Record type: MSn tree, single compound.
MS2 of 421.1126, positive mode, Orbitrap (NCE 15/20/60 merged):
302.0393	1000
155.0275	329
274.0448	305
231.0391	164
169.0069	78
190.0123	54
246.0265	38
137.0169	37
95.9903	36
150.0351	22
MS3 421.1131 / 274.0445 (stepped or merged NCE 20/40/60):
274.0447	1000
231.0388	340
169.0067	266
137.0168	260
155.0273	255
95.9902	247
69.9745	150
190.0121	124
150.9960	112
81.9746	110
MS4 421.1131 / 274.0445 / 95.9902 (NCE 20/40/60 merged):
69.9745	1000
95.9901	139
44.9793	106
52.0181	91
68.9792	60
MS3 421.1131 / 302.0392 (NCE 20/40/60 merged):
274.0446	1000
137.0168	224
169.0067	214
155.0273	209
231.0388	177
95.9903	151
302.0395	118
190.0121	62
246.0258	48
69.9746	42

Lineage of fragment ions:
C22H18FN4O2S+, minus C9H9NO gives C13H9FN3OS+
C22H18FN4O2S+, minus C8H9N gives C14H9FN3O2S+
- Selected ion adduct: [M+H]+
- From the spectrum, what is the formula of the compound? C22H17FN4O2S
- What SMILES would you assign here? Cc1nc2c(=O)n(CC(=O)N3CCc4ccccc43)nc(-c3ccc(F)cc3)c2s1
